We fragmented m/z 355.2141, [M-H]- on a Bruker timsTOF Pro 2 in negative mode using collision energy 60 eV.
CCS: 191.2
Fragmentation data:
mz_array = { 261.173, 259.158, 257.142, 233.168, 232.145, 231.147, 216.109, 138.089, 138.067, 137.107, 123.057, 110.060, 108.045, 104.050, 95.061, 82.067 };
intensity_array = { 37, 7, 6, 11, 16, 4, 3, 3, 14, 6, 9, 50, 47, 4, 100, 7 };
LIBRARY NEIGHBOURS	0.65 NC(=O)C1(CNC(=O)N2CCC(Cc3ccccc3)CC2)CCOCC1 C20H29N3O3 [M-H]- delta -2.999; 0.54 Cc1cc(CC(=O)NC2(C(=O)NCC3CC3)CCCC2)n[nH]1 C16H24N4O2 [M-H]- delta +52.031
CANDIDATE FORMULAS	C20H28N4O2 (+0.4 ppm), C13H28N10S (-1.5 ppm), C13H33N4O5P (+7.1 ppm); 33 CHNOPSFCl formulas within 10 ppm
FORMULA	C20H28N4O2
FRAGMENTS	110.060 C6H8NO-, 108.045 C6H6NO-, 95.061 C5H7N2-
SMILES	C1CC2C(CNC(=O)C34CC(C3)C4)CC1CN2C(=O)c1n[nH]c(C)c1C
